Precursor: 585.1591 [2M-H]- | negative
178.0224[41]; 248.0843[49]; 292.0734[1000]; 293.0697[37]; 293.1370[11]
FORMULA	C15H16ClNO3
FRAGMENTS	248.0843 C14H15ClNO-
SMILES	C1(c2ccccc2Cl)CC1C(=O)N1CCCC1C(=O)O
INSTRUMENT	Bruker timsTOF Pro 2
COLLISION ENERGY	40 eV
CCS	229.1
